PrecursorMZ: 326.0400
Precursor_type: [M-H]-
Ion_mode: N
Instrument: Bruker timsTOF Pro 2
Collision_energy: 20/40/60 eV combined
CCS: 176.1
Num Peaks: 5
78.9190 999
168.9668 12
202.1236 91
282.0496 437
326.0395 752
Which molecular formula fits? C14H18BrNO3
What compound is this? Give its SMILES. Cc1cc(Br)cc(C(=O)NC(CC(C)C)C(=O)O)c1
Name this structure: (2S)-2-[(3-bromo-5-methylphenyl)formamido]-4-methylpentanoic acid
